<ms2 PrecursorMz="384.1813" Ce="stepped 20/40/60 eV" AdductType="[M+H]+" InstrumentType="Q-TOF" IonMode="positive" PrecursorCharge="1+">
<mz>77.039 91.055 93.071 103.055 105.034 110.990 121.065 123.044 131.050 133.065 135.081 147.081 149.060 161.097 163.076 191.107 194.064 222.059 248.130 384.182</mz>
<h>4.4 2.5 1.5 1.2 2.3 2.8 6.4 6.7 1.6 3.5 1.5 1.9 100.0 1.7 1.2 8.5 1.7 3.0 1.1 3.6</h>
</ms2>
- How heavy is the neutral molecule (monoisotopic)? 383.1733
- Precursor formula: C22H26NO5+
- What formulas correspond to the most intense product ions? 191.107 C12H15O2+, 149.060 C9H9O2+, 123.044 C7H7O2+
- m/z 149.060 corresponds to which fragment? C9H9O2+
- Interpret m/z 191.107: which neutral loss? C10H11NO3
- Do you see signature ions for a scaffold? 91.055 = benzyl/tropylium, 77.039 = phenyl
- What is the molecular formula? C22H25NO5
- Rings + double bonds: 11
- Structural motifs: amide; methoxy; benzene ring
- Any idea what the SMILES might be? COc1ccc(C2(C(=O)NCc3ccc4c(c3)OCCO4)CCOCC2)cc1
